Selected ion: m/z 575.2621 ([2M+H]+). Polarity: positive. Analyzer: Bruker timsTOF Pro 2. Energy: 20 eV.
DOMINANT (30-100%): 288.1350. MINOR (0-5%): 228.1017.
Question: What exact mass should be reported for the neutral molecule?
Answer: 287.1270
Question: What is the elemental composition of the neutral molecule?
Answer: C15H17N3O3
Question: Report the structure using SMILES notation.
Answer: O=C1CC(c2ccc(NC(=O)C3CCC3)cc2)NC(=O)N1
